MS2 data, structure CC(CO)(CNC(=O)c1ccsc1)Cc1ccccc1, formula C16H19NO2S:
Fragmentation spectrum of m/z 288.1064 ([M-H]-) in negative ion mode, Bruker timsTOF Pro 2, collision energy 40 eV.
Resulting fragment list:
30-100%: 82.996 [C4H3S-], 145.065 [C10H9O-], 147.081 [C10H11O-]
5-30%: 77.040 [C6H5-], 126.002 [C5H4NOS-], 129.070 [C10H9-], 130.042
CCS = 170.2
